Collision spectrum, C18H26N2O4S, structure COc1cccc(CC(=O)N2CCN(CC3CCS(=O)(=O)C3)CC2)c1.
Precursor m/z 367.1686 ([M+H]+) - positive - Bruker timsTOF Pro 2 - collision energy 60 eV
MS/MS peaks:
|M/Z|height (%)|label|
|:---|:---|:---|
|69.0706|3|C5H9+|
|77.0392|12|C6H5+|
|78.0465|6|C6H6+|
|84.0686|5|C4H8N2+|
|85.0765|4|C4H9N2+|
|91.0548|42|C7H7+|
|96.0816|2|C6H10N+|
|99.0925|5|C5H11N2+|
|106.0416|6|C7H6O+|
|112.1126|7|C7H14N+|
|121.0653|100|C8H9O+|
|127.1236|6|C7H15N2+|
|133.0324|37|C5H9O2S+|
|176.0744|10|C7H14NO2S+|
|219.1169|12||
